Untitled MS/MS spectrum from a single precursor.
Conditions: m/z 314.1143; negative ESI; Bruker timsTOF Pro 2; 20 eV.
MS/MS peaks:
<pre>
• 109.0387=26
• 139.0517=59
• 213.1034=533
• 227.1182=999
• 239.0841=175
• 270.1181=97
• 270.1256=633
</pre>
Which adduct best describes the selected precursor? [M-H]-. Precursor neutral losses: CO2 (carbon dioxide) to 270.1256; C2H5NO2 (glycine) to 239.0841. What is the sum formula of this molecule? C16H17N3O4. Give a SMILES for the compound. Cn1nc(C(=O)NC(C(=O)O)c2cc(C)cc(C)c2)ccc1=O.
